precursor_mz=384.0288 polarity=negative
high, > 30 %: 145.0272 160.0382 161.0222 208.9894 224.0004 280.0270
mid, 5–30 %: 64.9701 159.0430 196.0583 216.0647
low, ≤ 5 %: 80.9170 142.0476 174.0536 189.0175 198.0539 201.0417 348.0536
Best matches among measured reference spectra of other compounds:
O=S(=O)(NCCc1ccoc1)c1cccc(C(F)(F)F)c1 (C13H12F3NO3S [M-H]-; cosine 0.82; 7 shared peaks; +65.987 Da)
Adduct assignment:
[M+Cl]-
What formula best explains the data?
C14H14F3NO4S
Index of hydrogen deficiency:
7
Connectivity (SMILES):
CC(O)(CNS(=O)(=O)c1ccc(C(F)(F)F)cc1)c1ccco1
MS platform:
Orbitrap ID-X
CE:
NCE 60
